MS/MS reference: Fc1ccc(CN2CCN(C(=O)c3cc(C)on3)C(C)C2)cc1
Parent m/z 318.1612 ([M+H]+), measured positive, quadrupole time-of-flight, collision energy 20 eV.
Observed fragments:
109.045   100, 127.088   11, 180.114   2, 208.109   37, 318.162   87
